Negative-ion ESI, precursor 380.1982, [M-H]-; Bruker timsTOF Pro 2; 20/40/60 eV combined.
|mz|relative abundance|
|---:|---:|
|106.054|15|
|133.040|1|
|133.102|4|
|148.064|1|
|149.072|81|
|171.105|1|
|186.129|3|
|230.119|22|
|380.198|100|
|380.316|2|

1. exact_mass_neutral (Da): 381.2052
2. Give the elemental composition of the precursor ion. C22H26N3O3-
3. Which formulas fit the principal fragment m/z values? 230.119 C14H16NO2-, 149.072 C8H9N2O-, 133.102 C10H13-, 106.054 C6H6N2-
4. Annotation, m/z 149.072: C8H9N2O-
5. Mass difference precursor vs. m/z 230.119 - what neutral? C8H10N2O
6. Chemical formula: C22H27N3O3
7. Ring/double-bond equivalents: 11
8. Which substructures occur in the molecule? amide; benzene ring
9. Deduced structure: CC(=O)Nc1ccc(NC(=O)C(C)NC(=O)c2ccc(C(C)(C)C)cc2)cc1
